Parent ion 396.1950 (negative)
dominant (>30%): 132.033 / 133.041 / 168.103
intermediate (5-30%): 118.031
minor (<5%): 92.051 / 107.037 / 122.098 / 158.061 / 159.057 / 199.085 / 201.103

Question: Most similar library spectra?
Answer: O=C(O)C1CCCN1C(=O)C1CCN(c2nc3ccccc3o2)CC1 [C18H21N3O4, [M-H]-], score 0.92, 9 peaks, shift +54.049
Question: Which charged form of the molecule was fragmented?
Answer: [M-H]-
Question: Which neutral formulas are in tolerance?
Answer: C20H32FN3S2 (+0.3 ppm), C22H33ClFNS (+4.2 ppm), C12H31N9O2S2 (-4.9 ppm), C18H29FN5O2P (-5.1 ppm), C22H27N3O4 (+5.3 ppm); 70 CHNOPSFCl formulas within 10 ppm
Question: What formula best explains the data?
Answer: C22H27N3O4
Question: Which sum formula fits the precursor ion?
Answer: C22H26N3O4-
Question: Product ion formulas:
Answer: 168.103 C9H14NO2-, 133.041 C7H5N2O-, 132.033 C7H4N2O-, 122.098 C8H12N-, 118.031 C7H4NO-
Question: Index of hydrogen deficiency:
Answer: 11
Question: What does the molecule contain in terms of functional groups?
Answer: carboxylic acid, amide, benzene ring, piperidine, pyrrolidine
Question: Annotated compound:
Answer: 1-[1-(1,3-benzoxazol-2-yl)piperidine-4-carbonyl]-octahydro-1H-indole-2-carboxylic acid
Question: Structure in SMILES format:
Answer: C1(C(=O)O)CC2CCCCC2N1C(=O)C1CCN(c2nc3ccccc3o2)CC1
Question: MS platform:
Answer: Bruker timsTOF Pro 2
Question: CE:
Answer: 60 eV
Question: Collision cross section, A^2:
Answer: 206.9
